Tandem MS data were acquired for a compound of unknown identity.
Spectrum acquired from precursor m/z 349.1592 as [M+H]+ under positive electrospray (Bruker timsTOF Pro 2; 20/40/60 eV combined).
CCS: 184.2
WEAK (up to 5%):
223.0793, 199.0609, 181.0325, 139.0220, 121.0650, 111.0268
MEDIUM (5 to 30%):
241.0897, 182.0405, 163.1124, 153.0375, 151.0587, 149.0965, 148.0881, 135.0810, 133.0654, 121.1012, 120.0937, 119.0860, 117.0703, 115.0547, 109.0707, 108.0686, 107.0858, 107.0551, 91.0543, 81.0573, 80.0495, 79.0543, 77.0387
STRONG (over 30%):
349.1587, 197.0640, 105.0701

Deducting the [M+H]+ adduct from the precursor gives 349.1592 - 1.0073 = 348.1519 Da.
formula_candidates=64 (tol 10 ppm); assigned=C18H24N2O3S; error=+3.3 ppm; rdbe=8
Taking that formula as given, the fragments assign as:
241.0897 C12H17O3S+, loss of C6H8N2
197.0640 C10H13O2S+, loss of C8H12N2O
182.0405 C9H10O2S+, loss of C9H15N2O
135.0810 C9H11O+, loss of C9H14N2O2S
133.0654 C9H9O+, loss of C9H16N2O2S
120.0937 C9H12+, loss of C9H13N2O3S
108.0686 C6H8N2+, loss of C12H17O3S
105.0701 C8H9+, loss of C10H16N2O3S
91.0543 C7H7+, loss of C11H18N2O3S; benzyl/tropylium
Matched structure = 2-ethoxy-4-methyl-N-(6-methylpyridin-2-yl)-5-(propan-2-yl)benzene-1-sulfonamide, C18H24N2O3S, CCOc1cc(C)c(C(C)C)cc1S(=O)(=O)Nc1cccc(C)n1
